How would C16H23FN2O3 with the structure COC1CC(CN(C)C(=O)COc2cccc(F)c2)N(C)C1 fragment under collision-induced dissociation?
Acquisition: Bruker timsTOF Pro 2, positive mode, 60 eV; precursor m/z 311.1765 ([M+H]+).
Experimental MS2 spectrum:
82.0657	100	C5H8N+
96.0818	77	C6H10N+
94.0661	63
95.0298	57	C6H4F+
81.0578	41	C5H7N+
80.0501	38
128.1082	28	C7H14NO+
97.0456	18	C6H6F+
Ion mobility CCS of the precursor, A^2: 169.8
